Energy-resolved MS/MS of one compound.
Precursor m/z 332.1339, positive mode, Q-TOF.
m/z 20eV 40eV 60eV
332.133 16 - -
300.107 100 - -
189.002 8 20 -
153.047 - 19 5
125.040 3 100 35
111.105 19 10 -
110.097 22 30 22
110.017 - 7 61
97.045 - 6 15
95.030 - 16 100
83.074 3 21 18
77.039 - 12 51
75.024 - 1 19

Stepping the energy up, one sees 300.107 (C14H19FNO3S+) lose its lead to 95.030 (C6H4F+).
How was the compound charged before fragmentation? [M+H]+
Main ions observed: 300.107 C14H19FNO3S+; 189.002 C7H6FO3S+; 153.047 C4H11NO3S+; 125.040 C7H6FO+; 111.105 C7H13N+; 110.097 C7H12N+; 110.017 C6H3FO+; 97.045 C6H6F+
Formula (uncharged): C15H22FNO4S
Best-matching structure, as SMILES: COc1cc(S(=O)(=O)N2CCCCC(COC)C2)ccc1F
